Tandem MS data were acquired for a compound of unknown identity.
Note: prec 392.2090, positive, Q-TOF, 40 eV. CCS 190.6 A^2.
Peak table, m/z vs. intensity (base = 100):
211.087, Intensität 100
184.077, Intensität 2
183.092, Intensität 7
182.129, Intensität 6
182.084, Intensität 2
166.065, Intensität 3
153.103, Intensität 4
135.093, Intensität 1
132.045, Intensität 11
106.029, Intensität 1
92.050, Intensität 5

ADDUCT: [M+H]+
NEUTRAL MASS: 391.2008
PRECURSOR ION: C22H26N5O2+
FRAGMENTS: 211.087 C13H11N2O+, 183.092 C12H11N2+, 132.045 C8H6NO+
FORMULA: C22H25N5O2
RDBE: 13
GROUPS: amide, alcohol, aniline nitrogen, benzene ring, pyridine, pyrrolidine, pyrazole
SMILES: Cn1cc(C2CN(C(=O)c3ccccc3NCc3cccnc3)CC2CO)cn1
